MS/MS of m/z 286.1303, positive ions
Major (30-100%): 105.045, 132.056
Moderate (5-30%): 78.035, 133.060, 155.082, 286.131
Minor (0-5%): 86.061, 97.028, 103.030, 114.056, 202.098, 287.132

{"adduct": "[M+H]+", "formula": "C14H15N5O2", "smiles": "Cc1noc(C2OCCC2CNc2cccnc2C#N)n1", "name": "3-({[(2S,3S)-2-(3-methyl-1,2,4-oxadiazol-5-yl)oxolan-3-yl]methyl}amino)pyridine-2-carbonitrile", "instrument": "Bruker timsTOF Pro 2", "collision_energy": "20/40/60 eV combined", "ccs": "167.5"}
